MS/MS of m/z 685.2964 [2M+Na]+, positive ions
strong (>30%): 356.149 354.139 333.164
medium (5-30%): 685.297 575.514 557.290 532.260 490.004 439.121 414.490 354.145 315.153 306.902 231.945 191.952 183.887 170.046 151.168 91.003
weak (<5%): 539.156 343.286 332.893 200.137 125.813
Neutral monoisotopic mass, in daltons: 331.1532. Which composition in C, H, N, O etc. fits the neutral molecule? C17H21N3O4. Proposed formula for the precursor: C34H42N6NaO8+. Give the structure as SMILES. CCOc1ccccc1OCc1nnc2n1CCC(C(=O)OC)C2. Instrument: Bruker timsTOF Pro 2. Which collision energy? stepped 20/40/60 eV. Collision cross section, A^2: 247.7.
